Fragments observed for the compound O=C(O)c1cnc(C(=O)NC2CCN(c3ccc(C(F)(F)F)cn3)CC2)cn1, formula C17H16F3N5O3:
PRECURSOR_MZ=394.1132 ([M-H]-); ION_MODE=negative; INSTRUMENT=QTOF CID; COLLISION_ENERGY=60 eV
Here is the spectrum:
strong (>30%): 79.030 [C4H3N2-] 122.035 [C5H4N3O-] 161.032 [C6H4F3N2-]
medium (5-30%): 95.025 [C4H3N2O-] 114.015 120.021 145.068 158.025
